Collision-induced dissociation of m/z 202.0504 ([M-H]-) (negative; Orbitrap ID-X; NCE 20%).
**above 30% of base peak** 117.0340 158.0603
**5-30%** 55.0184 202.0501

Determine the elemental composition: C11H9NO3. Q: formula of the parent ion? C11H8NO3-. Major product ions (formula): 158.0603 C10H8NO-. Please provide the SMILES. c1cccc(-c2nc(C)c(C(=O)O)o2)c1.
